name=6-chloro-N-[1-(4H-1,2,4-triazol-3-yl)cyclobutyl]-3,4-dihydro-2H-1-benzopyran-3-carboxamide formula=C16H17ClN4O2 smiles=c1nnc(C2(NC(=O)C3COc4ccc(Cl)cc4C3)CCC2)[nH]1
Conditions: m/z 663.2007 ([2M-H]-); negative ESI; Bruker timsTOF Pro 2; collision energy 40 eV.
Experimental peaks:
331.0965 (100), 210.0341 (4), 167.0270 (5), 163.0626 (4), 137.0878 (3), 137.0830 (19), 120.0563 (6), 109.0524 (7)
